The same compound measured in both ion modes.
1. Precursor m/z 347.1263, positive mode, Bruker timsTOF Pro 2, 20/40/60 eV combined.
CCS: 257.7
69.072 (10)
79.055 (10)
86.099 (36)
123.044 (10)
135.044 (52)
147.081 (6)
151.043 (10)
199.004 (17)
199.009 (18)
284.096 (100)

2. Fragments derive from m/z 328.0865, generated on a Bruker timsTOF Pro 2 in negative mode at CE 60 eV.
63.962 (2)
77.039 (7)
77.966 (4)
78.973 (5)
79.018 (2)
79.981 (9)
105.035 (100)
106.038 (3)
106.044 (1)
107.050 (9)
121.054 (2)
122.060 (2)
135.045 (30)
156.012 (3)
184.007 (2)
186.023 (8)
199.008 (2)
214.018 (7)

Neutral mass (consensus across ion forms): 329.0925 from 347.1263 as [M+NH4]+, 329.0938 from 328.0865 as [M-H]-
- Empirical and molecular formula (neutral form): C14H19NO6S
- Annotated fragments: from the [M-H]- precursor, 186.023 C7H8NO3S-, 135.045 C8H7O2-, 107.050 C7H7O-, 105.035 C7H5O-, 79.981 H2NO2S-
- What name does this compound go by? 3-methyl-2-(6-methyl-1,3-dioxaindane-5-sulfonamido)pentanoic acid
- Molecular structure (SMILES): CCC(C)C(NS(=O)(=O)c1cc2c(cc1C)OCO2)C(=O)O
